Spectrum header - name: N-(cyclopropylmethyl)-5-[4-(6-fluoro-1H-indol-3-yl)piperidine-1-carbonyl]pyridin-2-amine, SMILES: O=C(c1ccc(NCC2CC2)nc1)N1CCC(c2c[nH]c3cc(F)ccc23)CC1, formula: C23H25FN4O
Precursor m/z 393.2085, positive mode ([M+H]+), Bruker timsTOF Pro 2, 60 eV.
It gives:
major (30-100%) at m/z 121.0399.
moderate (5-30%) at m/z 175.0859,161.0664,148.0565,147.0569,135.0555,133.0400,123.0555,106.0292,93.0450,78.0340,66.0341.
CCS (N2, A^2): 207.8
